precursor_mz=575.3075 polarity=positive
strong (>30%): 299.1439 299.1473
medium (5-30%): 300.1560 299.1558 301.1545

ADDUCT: [2M+Na]+
FORMULA: C14H20N4O2
INSTRUMENT: Bruker timsTOF Pro 2
COLLISION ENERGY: 20 eV
CCS: 236.4
